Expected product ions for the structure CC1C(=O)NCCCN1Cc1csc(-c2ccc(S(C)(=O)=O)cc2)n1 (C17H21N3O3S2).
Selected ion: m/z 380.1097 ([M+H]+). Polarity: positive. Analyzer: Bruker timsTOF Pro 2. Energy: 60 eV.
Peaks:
252.0155 999
201.0619 27
182.0277 411
173.0296 39
146.0193 32
120.0445 26
84.0819 32
70.9962 319
Collision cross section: 194.3
